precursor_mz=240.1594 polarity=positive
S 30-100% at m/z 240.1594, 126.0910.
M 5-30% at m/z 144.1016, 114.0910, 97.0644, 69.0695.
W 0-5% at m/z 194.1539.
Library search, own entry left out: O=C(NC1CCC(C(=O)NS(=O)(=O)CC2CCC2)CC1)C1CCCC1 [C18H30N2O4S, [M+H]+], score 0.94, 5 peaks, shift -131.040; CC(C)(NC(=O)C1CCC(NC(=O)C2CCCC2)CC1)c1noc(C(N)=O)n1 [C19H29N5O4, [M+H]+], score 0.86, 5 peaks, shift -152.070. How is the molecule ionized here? [M+H]+. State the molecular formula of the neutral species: C13H21NO3. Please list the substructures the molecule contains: carboxylic acid; amide. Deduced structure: C(=O)(O)C1CCC(NC(=O)C2CCCC2)CC1. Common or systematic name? 4-cyclopentaneamidocyclohexane-1-carboxylic acid. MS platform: Orbitrap ID-X. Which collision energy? 20% (normalized).
